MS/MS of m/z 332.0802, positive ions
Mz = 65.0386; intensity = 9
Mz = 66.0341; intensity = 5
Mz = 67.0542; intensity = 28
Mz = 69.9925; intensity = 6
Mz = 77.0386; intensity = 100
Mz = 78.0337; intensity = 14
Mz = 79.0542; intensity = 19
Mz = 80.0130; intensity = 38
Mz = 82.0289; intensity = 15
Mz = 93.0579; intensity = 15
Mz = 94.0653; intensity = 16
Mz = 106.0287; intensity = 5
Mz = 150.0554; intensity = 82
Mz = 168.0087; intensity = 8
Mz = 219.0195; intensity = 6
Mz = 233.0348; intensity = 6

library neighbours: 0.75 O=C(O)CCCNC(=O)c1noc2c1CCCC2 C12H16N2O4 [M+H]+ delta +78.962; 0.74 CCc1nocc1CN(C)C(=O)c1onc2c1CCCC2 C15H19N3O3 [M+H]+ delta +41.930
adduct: [M+H]+
neutral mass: 331.0724
candidate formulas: C8H16Cl2FN7O2 (+0.8 ppm), C16H14ClN3O3 (+1.7 ppm), C22H9N3O (-4.9 ppm), C9H8F3N9O2 (-7.2 ppm), C9H19ClN3O6P (+8.8 ppm); 76 CHNOPSFCl formulas within 10 ppm
formula: C16H14ClN3O3
fragments: 94.0653 C6H8N+; 93.0579 C6H7N+; 82.0289 C4H4NO+; 80.0130 C4H2NO+; 79.0542 C6H7+; 78.0337 C5H4N+; 77.0386 C6H5+; 66.0341 C4H4N+
diagnostic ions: 77.0386 = phenyl
smiles: c1(-c2noc(-c3noc4c3CCCC4)n2)cccc(Cl)c1OC
instrument: Bruker timsTOF Pro 2
collision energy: 60 eV
ccs: 173.0
